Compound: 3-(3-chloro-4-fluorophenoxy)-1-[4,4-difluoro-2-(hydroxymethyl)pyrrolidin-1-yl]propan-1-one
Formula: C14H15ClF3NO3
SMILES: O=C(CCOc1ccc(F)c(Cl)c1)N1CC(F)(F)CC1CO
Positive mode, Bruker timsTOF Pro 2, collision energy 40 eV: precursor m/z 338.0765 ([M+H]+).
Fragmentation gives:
(73.0454,4) (C4H6F+);(74.0415,4) (C3H5FN+);(80.0501,9);(81.0341,6);(95.0300,7);(100.0561,15) (C5H7FN+);(118.0674,6) (C5H9FNO+);(120.0626,77) (C5H8F2N+);(121.0464,3) (C5H7F2O+);(128.9907,19) (C6H3ClF+);(131.0063,22) (C6H5ClF+);(138.0732,66) (C5H10F2NO+);(156.9974,4);(159.0015,100);(164.0536,2) (C6H8F2NO2+);(172.9801,2);(173.0169,2) (C8H7ClFO+);(174.0731,5);(192.0843,7) (C8H12F2NO2+);(201.0119,18) (C9H7ClFO2+).
CCS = 167.8
